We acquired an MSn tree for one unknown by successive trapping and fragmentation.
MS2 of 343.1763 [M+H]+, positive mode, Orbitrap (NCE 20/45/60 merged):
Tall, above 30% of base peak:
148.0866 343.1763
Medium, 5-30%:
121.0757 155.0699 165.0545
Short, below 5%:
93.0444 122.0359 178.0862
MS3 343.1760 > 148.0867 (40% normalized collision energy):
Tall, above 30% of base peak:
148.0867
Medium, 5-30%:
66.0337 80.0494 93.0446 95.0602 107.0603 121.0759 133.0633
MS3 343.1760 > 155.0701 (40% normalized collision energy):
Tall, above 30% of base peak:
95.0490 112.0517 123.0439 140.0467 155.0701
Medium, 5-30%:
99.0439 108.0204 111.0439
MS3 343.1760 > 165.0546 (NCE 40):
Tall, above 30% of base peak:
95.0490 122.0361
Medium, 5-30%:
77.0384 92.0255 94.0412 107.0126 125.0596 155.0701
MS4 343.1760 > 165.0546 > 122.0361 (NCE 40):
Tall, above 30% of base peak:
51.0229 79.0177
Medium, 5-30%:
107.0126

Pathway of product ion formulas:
C18H23N4O3+ -(C10H13NO3)-> C8H10N3+
C18H23N4O3+ -(C9H14N4)-> C9H9O3+ -(C2H3O)-> C7H6O2+
Elemental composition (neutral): C18H22N4O3. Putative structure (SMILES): COc1cc(OC)cc(C(=O)N(C)C2CN(c3ccc(C)nn3)C2)c1. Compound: 3,5-dimethoxy-N-methyl-N-[1-(6-methylpyridazin-3-yl)azetidin-3-yl]benzamide.
